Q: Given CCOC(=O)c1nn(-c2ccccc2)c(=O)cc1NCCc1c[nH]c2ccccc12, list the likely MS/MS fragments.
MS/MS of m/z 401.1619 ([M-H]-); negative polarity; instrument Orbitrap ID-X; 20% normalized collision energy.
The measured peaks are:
61.9880 : 82; 159.0564 : 469; 186.0674 : 50 C10H8N3O-; 199.0755 : 52; 226.0626 : 89 C12H8N3O2-; 238.0623 : 39 C13H8N3O2-; 258.0890 : 481 C13H12N3O3-; 272.1050 : 47 C14H14N3O3-; 302.1309 : 104; 327.0925 : 67; 328.1104 : 32; 329.1423 : 30 C20H17N4O-; 355.1213 : 506 C21H15N4O2-; 357.1733 : 120 C22H21N4O-; 373.1327 : 88 C21H17N4O3-; 401.1636 : 999 C23H21N4O3-
